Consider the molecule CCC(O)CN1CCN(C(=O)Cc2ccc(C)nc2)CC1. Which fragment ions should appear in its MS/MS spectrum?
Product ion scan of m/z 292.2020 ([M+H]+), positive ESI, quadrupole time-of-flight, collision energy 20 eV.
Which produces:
126.103 / 5
134.061 / 29 = C8H8NO+
141.141 / 5 = C8H17N2+
159.150 / 45 = C8H19N2O+
171.114 / 58 = C8H15N2O2+
223.146 / 3
235.145 / 10
274.189 / 3
278.198 / 5
292.202 / 100 = C16H26N3O2+
Collision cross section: 169.8
